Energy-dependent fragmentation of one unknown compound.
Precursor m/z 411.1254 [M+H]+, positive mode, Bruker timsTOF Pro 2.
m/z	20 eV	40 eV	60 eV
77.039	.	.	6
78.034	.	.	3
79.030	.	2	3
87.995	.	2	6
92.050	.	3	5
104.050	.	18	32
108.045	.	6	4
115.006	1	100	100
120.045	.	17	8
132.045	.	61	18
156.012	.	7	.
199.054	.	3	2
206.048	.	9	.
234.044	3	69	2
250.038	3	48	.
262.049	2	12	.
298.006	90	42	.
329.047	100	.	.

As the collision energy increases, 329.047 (C12H14ClN4O3S+) gives way to 115.006 (C4H4ClN2+) as the dominant ion.
Which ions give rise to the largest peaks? 329.047 C12H14ClN4O3S+; 298.006 C11H9ClN3O3S+; 234.044 C11H9ClN3O+; 132.045 C8H6NO+; 120.045 C7H6NO+; 115.006 C4H4ClN2+; 104.050 C7H6N+. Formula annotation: C18H23ClN4O3S. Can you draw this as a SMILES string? CN(C1CCCCC1)S(=O)(=O)c1ccc(NC(=O)Cn2cc(Cl)cn2)cc1.
